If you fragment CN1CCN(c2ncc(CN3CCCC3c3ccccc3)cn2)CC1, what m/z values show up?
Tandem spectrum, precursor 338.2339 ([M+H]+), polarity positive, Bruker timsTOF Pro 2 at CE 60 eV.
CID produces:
- major (above 30% of base peak): 136.087 [C7H10N3+]
- moderate (5-30%): 91.054 [C7H7+]	94.065	109.076	122.070 [C6H8N3+]	129.072 [C10H9+]	138.102	146.098 [C10H12N+]	148.088 [C8H10N3+]	150.103 [C8H12N3+]	162.102 [C9H12N3+]
Collision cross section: 181.2
